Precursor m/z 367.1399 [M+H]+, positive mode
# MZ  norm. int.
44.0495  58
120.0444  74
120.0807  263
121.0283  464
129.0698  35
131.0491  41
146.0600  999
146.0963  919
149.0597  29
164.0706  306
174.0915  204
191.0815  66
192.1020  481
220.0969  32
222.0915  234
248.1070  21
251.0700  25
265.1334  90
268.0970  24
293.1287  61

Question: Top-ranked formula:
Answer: C19H18N4O4
Question: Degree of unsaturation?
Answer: 13
Question: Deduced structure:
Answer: CC(C(=O)NC(Cc1ccccc1)C(=O)O)n1nnc2ccccc2c1=O
Question: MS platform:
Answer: Orbitrap ID-X
Question: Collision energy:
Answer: NCE 20
